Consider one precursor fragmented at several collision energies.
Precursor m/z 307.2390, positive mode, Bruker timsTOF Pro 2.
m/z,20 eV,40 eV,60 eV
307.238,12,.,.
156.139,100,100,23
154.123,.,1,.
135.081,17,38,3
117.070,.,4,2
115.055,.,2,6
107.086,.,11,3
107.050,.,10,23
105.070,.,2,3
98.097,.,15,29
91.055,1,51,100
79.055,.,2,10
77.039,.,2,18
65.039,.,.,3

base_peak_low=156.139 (C9H18NO+); base_peak_high=91.055 (C7H7+)
- Give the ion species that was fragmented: [M+H]+
- Major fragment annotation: 156.139 C9H18NO+; 135.081 C9H11O+; 107.086 C8H11+; 107.050 C7H7O+; 98.097 C6H12N+; 91.055 C7H7+; 79.055 C6H7+; 77.039 C6H5+
- So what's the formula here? C18H30N2O2
- Report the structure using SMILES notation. CCOc1ccccc1CNCC1CCN(CC(C)O)CC1
